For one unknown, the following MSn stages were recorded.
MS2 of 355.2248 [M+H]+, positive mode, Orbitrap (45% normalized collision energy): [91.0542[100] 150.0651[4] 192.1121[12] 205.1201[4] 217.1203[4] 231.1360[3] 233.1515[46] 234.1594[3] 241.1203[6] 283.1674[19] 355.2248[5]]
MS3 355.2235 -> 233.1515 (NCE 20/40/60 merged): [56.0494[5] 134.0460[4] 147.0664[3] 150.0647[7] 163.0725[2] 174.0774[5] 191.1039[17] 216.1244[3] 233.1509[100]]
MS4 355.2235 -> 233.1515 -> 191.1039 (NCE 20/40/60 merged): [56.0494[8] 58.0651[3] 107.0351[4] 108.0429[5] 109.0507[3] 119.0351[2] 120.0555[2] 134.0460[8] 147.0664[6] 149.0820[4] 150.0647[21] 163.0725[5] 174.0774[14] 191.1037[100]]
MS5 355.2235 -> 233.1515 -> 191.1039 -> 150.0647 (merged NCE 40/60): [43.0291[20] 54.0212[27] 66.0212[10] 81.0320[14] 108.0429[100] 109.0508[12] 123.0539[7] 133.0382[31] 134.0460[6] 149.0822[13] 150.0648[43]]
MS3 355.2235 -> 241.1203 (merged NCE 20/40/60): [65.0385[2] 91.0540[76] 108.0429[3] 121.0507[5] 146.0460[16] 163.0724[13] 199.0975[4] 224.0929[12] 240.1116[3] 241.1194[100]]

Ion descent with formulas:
C19H27N6O+ -(C8H10O)-> C11H17N6+ -(C3H6)-> C8H11N6+ -(C3H5)-> C5H6N6+
C19H27N6O+ -(C7H14O)-> C12H13N6+
Question: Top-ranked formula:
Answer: C19H26N6O
Question: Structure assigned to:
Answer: Ca2+ channel agonist 1
Question: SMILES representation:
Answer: CCCn1cnc2c(NCc3ccccc3)nc(NC(CC)CO)nc21
